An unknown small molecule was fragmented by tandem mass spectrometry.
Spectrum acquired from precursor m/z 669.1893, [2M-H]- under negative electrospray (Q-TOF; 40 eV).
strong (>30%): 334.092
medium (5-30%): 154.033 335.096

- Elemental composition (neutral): C17H18FNO3S
- Structure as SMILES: Cc1cc(C(=O)NCC(Cc2cccc(F)c2)C(=O)O)c(C)s1
